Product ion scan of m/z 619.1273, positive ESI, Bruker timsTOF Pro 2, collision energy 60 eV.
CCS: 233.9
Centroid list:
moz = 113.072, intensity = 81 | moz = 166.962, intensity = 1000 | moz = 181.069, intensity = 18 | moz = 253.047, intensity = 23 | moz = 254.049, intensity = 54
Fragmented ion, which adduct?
[2M+H]+
Neutral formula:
C13H15N3O2S2
What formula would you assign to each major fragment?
166.962 C7H3OS2+, 113.072 C5H9N2O+
Compound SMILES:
CNC(=O)N1CCN(C(=O)c2cc3sccc3s2)CC1
